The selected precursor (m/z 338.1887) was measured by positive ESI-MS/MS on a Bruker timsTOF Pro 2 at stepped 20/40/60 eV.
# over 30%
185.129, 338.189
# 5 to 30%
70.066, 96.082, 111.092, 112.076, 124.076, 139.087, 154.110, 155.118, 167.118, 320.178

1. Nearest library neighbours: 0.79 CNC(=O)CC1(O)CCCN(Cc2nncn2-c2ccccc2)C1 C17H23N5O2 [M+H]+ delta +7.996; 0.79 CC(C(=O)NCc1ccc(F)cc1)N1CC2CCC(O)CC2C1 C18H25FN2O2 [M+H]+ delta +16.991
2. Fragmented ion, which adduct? [M+H]+
3. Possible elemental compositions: C15H21F2N7 (-3.6 ppm), C17H24FN3O3 (+3.7 ppm), C14H28FN3O3S (-6.3 ppm); 31 CHNOPSFCl formulas within 10 ppm
4. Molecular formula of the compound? C17H24FN3O3
5. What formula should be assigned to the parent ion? C17H25FN3O3+
6. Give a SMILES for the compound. C1OCCN2CCN(CCC(=O)Nc3cccc(F)c3)CC12CO
